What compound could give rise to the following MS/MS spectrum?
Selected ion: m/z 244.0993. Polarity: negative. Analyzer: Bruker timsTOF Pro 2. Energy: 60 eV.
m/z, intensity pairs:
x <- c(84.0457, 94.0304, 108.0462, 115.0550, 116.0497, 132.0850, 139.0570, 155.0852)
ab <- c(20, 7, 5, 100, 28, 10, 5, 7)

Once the [M-H]- adduct is accounted for, M = 244.0993 + 1.0073 = 245.1066 Da.
Accurate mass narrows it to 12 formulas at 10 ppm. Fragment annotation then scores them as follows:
C14H15NO3 +5.6 ppm, 91%
C9H13F2N5O -9.1 ppm, 81%
C8H16N5O2P +9.9 ppm, 79%
On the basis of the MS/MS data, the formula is C14H15NO3 (+5.6 ppm; 8 rings and double bonds).
Can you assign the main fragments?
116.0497 C8H6N-, loss of C6H8O3
115.0550 C9H7-, loss of C5H7NO3
108.0462 C6H6NO-, loss of C8H8O2
94.0304 C5H4NO-, loss of C9H10O2
84.0457 C4H6NO-, loss of C10H8O2
Suggested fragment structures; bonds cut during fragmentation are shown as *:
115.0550 *CC1Cc2ccccc21
94.0304 *CNC(=O)C1CC1*
84.0457 *NC(=O)C1CC1*
Assigned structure O=C(O)C1CC1C(=O)NCC1Cc2ccccc21; molecular formula C14H15NO3.
